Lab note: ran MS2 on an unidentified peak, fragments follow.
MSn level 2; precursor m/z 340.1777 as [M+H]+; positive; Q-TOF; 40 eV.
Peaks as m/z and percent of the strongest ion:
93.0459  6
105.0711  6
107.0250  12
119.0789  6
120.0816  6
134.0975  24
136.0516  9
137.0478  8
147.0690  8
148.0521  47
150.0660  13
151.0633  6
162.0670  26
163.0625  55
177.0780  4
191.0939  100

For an [M+H]+ ion, the uncharged species has mass 340.1777 - 1.0073 = 339.1704 Da.
33 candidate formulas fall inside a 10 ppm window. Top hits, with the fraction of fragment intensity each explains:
C15H22FN5O3 -0.7 ppm, 91%
C18H21N5O2 +2.6 ppm, 89%
C18H29NOS2 +4.0 ppm, 59%
C15H25N5O2S -7.3 ppm, 89%
Fragment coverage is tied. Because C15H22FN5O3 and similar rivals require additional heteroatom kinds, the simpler C18H21N5O2 is chosen (+2.6 ppm; RDBE 11).
Key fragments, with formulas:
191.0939 C9H11N4O+, loss of C9H11NO
163.0625 C7H7N4O+, loss of C11H15NO
162.0670 C8H8N3O+, loss of C10H14N2O
148.0521 C7H6N3O+, loss of C11H16N2O
147.0690 C7H7N4+, loss of C11H15NO2
136.0516 C6H6N3O+, loss of C12H16N2O
134.0975 C9H12N+, loss of C9H10N4O2
Confirmed: CCN(CC(=O)Nc1c(C)cccc1C)c1ncnc2onc(C)c12 (C18H21N5O2).
